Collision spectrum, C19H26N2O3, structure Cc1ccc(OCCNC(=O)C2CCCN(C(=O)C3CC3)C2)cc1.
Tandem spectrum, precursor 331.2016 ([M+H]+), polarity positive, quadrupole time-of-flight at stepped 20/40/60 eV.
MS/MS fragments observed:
m/z=84.0814; i=448; assignment=C5H10N+
m/z=112.0762; i=409; assignment=C6H10NO+
m/z=135.0810; i=27; assignment=C9H11O+
m/z=137.1078; i=27; assignment=C8H13N2+
m/z=138.0916; i=28; assignment=C8H12NO+
m/z=152.1077; i=266; assignment=C9H14NO+
m/z=180.1022; i=567; assignment=C10H14NO2+
m/z=223.1449; i=123; assignment=C12H19N2O2+
m/z=234.1496; i=31; assignment=C14H20NO2+
m/z=245.1653; i=104; assignment=C15H21N2O+
m/z=246.1622; i=24
m/z=263.1761; i=290; assignment=C15H23N2O2+
m/z=313.1921; i=118; assignment=C19H25N2O2+
m/z=331.2022; i=999; assignment=C19H27N2O3+
CCS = 181.1
